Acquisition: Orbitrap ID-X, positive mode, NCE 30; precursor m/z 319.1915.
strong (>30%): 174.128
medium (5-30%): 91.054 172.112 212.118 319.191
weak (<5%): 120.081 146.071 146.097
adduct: [M+H]+
formula: C20H22N4
smiles: c1ccc(CN2CCC(Nc3ncnc4ccccc34)CC2)cc1
